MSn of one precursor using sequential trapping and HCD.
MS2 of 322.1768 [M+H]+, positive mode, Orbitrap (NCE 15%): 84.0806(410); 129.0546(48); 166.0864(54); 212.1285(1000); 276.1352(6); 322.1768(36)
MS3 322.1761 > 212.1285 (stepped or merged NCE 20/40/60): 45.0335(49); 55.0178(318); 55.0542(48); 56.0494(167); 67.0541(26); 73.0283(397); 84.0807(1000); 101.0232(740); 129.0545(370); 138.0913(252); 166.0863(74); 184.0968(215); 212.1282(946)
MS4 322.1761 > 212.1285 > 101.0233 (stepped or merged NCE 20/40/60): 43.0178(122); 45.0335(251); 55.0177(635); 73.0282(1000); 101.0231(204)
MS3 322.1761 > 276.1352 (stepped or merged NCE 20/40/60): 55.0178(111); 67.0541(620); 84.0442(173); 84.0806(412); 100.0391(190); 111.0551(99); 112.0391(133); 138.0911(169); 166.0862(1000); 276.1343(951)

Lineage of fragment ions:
C16H24N3O4+ -(C5H6N2O)-> C11H18NO3+ -(C7H13N)-> C4H5O3+
C16H24N3O4+ -(C2H6O)-> C14H18N3O3+
Which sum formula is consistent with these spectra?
C16H23N3O4
In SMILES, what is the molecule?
CCOC(=O)CCC(=O)N1CCCC(Oc2ccnc(C)n2)C1
